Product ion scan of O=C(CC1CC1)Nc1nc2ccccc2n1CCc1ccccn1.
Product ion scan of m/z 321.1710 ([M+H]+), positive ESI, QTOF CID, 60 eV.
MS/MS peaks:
<mz>77.040 78.035 106.066 134.072 160.051</mz>
<RelativeIntensity>2 19 100 14 8</RelativeIntensity>
<label>"C6H5+" "C5H4N+" "C7H8N+" "C7H8N3+" "C8H6N3O+"</label>
